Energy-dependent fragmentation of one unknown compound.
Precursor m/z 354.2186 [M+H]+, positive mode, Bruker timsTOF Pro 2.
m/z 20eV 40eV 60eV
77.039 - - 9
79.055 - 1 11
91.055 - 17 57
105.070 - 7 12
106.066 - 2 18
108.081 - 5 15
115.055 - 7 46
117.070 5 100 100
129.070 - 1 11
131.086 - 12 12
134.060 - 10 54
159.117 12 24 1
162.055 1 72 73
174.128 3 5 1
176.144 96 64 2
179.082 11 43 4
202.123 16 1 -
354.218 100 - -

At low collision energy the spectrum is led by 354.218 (C21H28N3O2+); at high energy, 117.070 (C9H9+) takes over.
Q: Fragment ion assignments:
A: 202.123 C13H16NO+; 179.082 C9H11N2O2+; 176.144 C12H18N+; 162.055 C9H8NO2+; 159.117 C12H15+; 134.060 C8H8NO+; 131.086 C10H11+; 129.070 C10H9+
Q: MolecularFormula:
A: C21H27N3O2
Q: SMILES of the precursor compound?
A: CCc1c(C(=O)N2C(C)CC(c3ccccc3)C2C)[nH]c(C)c1C(N)=O
